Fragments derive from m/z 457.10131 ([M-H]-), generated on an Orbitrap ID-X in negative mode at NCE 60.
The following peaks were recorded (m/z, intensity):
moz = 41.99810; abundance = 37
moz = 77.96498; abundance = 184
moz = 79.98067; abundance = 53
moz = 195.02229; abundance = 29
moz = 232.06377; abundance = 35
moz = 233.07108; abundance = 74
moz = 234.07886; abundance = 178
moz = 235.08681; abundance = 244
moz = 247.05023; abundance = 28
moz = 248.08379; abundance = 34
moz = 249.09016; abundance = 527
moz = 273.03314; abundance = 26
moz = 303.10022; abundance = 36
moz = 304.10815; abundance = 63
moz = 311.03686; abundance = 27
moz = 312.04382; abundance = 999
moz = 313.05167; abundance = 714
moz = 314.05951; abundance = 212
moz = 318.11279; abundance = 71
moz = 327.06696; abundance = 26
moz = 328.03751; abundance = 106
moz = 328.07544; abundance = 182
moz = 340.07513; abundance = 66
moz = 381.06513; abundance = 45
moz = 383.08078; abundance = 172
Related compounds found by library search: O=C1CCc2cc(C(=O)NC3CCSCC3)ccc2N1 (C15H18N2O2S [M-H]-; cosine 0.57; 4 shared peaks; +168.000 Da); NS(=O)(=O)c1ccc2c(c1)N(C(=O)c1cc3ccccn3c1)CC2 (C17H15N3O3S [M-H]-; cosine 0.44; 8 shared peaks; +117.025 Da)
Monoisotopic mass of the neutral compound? 458.1082
Formula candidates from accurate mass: C21H22N4O4S2 (+0.7 ppm), C18H23N2O10P (-1.0 ppm), C27H12F2N6 (-1.2 ppm), C13H26F3N2O8PS (-3.0 ppm), C27H23O3PS (-4.3 ppm); 192 CHNOPSFCl formulas within 5 ppm
Which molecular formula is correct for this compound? C21H22N4O4S2
Structural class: Quinoline carboxamides
What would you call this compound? 4-{[8-METHOXY-2-(THIOMORPHOLINE-4-CARBONYL)QUINOLIN-4-YL]AMINO}BENZENE-1-SULFONAMIDE
Top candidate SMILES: COc1cccc2c(Nc3ccc(S(N)(=O)=O)cc3)cc(C(=O)N3CCSCC3)nc12
